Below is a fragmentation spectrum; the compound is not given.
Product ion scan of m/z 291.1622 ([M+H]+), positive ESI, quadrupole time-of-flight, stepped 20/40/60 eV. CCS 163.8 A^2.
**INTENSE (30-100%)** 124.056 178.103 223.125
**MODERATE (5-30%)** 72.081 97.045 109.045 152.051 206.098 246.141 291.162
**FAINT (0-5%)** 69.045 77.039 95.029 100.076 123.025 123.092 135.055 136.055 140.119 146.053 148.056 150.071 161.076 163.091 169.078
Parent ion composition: C15H20FN4O+
Looking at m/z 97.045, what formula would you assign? C6H6F+
Parent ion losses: CH3NO (formamide (or NH3 + CO)) to 246.141
Anything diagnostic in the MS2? 109.045 = fluorobenzyl; 77.039 = phenyl
Which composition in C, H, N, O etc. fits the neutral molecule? C15H19FN4O
Degrees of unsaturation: 8
Substructures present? amide; secondary amine; benzene ring; pyrazole; aryl fluoride
Proposed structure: CC(NC(C(N)=O)c1ccc(F)cc1)C(C)n1cccn1
What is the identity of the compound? 2-(4-fluorophenyl)-2-{[3-(1H-pyrazol-1-yl)butan-2-yl]amino}acetamide
